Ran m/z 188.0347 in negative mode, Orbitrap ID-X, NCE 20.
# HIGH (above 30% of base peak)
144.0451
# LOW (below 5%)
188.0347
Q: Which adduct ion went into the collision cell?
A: [M-H]-
Q: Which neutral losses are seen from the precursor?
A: CO2 (carbon dioxide) to 144.0451
Q: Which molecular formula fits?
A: C10H7NO3
Q: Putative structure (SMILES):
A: O=C(O)c1cc(=O)c2ccccc2[nH]1
Q: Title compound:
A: kynurenic acid
Q: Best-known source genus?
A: Homo
